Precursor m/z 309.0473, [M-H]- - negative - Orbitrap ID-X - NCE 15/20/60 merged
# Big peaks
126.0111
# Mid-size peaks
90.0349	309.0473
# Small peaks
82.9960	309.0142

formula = C14H15ClN2O2S
smiles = COC(CNC(=O)Nc1ccccc1Cl)c1ccsc1
